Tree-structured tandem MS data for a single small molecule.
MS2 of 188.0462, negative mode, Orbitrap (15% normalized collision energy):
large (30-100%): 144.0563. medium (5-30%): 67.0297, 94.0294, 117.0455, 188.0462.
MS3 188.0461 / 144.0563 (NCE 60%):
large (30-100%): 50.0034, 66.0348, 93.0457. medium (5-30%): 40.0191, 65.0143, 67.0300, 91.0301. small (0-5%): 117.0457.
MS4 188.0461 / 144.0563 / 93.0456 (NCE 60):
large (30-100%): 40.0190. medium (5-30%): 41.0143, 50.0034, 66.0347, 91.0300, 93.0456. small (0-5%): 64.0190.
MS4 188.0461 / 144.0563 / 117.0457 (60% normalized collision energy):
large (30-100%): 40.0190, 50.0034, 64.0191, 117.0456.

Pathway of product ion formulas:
C9H6N3O2-, minus CO2 gives C8H6N3-, minus C3HN gives C5H5N2-
C9H6N3O2-, minus CO2 gives C8H6N3-, minus CHN gives C7H5N2-
1. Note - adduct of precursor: [M-H]-
2. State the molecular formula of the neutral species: C9H7N3O2
3. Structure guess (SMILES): O=C(O)c1ccnc(-n2cccn2)c1
